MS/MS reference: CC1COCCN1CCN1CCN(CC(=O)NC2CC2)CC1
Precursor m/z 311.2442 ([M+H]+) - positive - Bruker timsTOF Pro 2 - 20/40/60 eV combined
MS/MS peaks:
+++, above 30% of base peak	311.245 [C16H31N4O2+]; 210.161 [C11H20N3O+]; 128.107 [C7H14NO+]; 112.100 [C6H12N2+]; 97.076 [C5H9N2+]
++, 5-30%	134.060 [C8H8NO+]; 125.108 [C7H13N2+]; 111.092 [C6H11N2+]; 84.081 [C5H10N+]; 82.065 [C5H8N+]; 70.065 [C4H8N+]
+, below 5%	217.134; 181.146 [C9H17N4+]; 181.121; 106.065 [C7H8N+]; 83.061 [C4H7N2+]; 68.050 [C4H6N+]
Ion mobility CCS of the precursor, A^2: 174.7
